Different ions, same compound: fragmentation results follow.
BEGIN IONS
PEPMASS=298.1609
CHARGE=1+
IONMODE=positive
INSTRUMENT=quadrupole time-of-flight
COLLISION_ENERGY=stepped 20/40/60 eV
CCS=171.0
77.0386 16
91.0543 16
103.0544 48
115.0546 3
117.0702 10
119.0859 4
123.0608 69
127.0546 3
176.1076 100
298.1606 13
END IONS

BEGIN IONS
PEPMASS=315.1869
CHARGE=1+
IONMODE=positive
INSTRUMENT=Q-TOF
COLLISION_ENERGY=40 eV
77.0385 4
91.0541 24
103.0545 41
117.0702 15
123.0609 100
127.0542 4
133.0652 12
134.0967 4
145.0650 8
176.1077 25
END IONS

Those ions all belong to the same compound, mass 314.1802 from 298.1609 as [M+H-NH3]+; 314.1796 from 315.1869 as [M+H]+.
Q: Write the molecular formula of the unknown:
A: C19H23FN2O
Q: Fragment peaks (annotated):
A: from the [M+H]+ precursor, 176.1077 C11H14NO+; 123.0609 C8H8F+; 117.0702 C9H9+; 103.0545 C8H7+; 91.0541 C7H7+
Q: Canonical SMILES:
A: CC(c1ccc(F)cc1)N(C)C(=O)CCC(N)c1ccccc1
